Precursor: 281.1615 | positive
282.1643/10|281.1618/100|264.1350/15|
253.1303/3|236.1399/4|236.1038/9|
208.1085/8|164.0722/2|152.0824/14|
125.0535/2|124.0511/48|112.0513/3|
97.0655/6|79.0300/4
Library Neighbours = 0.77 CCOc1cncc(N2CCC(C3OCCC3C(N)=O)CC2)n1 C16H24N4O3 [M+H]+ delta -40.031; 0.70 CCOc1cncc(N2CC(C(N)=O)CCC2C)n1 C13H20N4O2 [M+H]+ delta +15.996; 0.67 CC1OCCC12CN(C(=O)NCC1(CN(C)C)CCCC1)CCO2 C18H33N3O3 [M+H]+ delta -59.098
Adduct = [M+H]+
Neutral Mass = 280.1535
Candidate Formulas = C13H20N4O3 (+2.4 ppm), C11H22F2N4S (+3.2 ppm), C10H24N4O3S (-9.6 ppm); 12 CHNOPSFCl formulas within 10 ppm
Formula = C13H20N4O3
Fragments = 264.1350 C13H18N3O3+, 236.1399 C12H18N3O2+, 236.1038 C11H14N3O3+, 208.1085 C10H14N3O2+, 152.0824 C7H10N3O+, 124.0511 C5H6N3O+, 97.0655 C6H9O+, 79.0300 C4H3N2+
Smiles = CCOc1cc(NCC2(C(N)=O)CCOCC2)ncn1
Instrument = Bruker timsTOF Pro 2
Collision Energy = stepped 20/40/60 eV
